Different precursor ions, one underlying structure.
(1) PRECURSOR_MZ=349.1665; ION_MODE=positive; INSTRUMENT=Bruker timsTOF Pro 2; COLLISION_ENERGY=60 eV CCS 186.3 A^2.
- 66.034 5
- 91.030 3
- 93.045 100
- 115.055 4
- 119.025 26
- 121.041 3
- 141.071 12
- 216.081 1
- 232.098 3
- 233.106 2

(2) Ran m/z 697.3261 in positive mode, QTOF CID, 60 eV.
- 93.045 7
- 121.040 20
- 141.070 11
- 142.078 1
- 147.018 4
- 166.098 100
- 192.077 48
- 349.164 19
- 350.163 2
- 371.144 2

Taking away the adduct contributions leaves 348.1592 from 349.1665 as [M+H]+; 348.1594 from 697.3261 as [2M+H]+.
1. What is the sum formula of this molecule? C20H20N4O2
2. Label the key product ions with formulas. from the [M+H]+ precursor, 141.071 C11H9+, 121.041 C6H5N2O+, 119.025 C6H3N2O+, 93.045 C5H5N2+
3. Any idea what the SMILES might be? CN(C)C(=O)c1cc(NC(=O)NCc2ccc3ccccc3c2)ccn1
4. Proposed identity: N,N-dimethyl-4-({[(naphthalen-2-yl)methyl]carbamoyl}amino)pyridine-2-carboxamide
